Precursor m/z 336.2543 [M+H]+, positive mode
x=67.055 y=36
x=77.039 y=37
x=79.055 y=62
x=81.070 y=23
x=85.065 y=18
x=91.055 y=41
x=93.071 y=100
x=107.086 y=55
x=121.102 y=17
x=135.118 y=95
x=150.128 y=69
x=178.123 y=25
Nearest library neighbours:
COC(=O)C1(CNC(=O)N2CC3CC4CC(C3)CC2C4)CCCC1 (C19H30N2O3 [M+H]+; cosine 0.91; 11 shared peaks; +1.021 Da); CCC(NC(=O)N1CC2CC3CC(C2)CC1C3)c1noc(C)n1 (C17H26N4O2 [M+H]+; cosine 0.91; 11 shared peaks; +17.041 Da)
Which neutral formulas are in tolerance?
C20H33NO3 (+2.9 ppm), C17H37NO3S (-7.1 ppm), C17H35ClFN3 (-9.9 ppm); 11 CHNOPSFCl formulas within 10 ppm
Deduce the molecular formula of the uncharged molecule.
C20H33NO3
Annotated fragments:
178.123 C11H16NO+; 150.128 C10H16N+; 135.118 C10H15+; 107.086 C8H11+; 93.071 C7H9+; 81.070 C6H9+; 79.055 C6H7+; 67.055 C5H7+
Candidate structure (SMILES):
CC(C)C(OCC1CCCO1)C(=O)N1CC2CC3CC(C2)CC1C3
Instrument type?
Bruker timsTOF Pro 2
Which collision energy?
60 eV
CCS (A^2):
182.5
